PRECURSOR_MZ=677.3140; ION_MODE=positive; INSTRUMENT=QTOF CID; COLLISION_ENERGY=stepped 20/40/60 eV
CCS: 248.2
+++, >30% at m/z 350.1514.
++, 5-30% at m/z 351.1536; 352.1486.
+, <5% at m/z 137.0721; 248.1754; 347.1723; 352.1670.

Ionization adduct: [2M+Na]+. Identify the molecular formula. C15H25N3O3S. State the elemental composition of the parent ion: C30H50N6NaO6S2+. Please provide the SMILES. Cc1cc(C(=O)N(C)C2CCCCC2S(C)(=O)=O)n(CC)n1.
